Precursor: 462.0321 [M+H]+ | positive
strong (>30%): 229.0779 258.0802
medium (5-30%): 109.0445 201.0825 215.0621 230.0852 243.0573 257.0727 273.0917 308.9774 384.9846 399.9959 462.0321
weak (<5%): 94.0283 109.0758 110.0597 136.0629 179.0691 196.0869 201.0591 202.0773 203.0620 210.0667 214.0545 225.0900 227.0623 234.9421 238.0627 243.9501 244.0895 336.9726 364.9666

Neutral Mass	461.0248
Formula	C16H17FIN3O4
Precursor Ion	C16H18FIN3O4+
Class	Pyridinecarboxylic acids and derivatives
Groups	amide; alcohol; aniline nitrogen; benzene ring; pyridine; aryl fluoride
Smiles	Cc1cc(C(=O)NOCCO)c(Nc2ccc(I)cc2F)n(C)c1=O
Instrument	Orbitrap ID-X
Collision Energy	NCE 20/30/60 merged
